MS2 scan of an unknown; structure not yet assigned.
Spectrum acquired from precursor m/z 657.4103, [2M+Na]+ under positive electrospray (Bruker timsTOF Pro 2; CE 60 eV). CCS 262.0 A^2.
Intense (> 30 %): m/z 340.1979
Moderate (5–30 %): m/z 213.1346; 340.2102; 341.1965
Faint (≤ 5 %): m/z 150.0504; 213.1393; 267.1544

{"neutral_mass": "317.2103", "precursor_ion": "C36H54N6NaO4+", "formula": "C18H27N3O2", "rdbe": "7", "groups": "primary amine, urea, benzene ring, piperidine", "smiles": "NCC1(c2ccccc2)CCN(C(=O)NCC2CCCO2)CC1"}
